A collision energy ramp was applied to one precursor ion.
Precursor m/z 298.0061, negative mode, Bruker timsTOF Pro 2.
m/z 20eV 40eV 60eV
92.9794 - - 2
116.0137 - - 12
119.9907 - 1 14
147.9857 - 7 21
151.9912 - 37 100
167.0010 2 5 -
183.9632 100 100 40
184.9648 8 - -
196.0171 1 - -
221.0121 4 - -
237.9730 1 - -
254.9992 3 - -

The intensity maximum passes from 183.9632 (C7H3ClNOS-) at low energy to 151.9912 (C7H3ClNO-) at high energy.
{"adduct": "[M-H]-", "fragments": "183.9632 C7H3ClNOS-; 151.9912 C7H3ClNO-; 147.9857 C7H2NOS-; 119.9907 C6H2NS-; 116.0137 C7H2NO-", "formula": "C11H10ClN3O3S", "smiles": "NC(=O)NC(=O)CCSc1nc2ccc(Cl)cc2o1"}
